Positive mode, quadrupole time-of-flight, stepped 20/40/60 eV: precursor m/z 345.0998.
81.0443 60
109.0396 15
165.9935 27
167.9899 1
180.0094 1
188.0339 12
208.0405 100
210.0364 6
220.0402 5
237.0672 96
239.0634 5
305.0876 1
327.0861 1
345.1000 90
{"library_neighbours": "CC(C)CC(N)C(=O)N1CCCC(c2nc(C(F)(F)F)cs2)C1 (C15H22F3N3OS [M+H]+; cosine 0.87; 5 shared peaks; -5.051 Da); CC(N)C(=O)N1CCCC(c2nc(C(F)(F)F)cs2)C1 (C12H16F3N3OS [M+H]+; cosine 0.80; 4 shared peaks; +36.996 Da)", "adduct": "[M+H]+", "candidate_formulas": "C14H15F3N4OS (+1.9 ppm), C19H12N4O3 (+4.6 ppm), C10H15F3N4O6 (-5.4 ppm), C11H22ClN2O6P (+6.2 ppm), C13H23Cl2FN2OS (+9.6 ppm); 92 CHNOPSFCl formulas within 10 ppm", "formula": "C14H15F3N4OS", "fragments": "237.0672 C9H12F3N2S+; 208.0405 C8H9F3NS+; 81.0443 C4H5N2+", "smiles": "O=C(Cc1ccn[nH]1)N1CCCC(c2nc(C(F)(F)F)cs2)C1"}
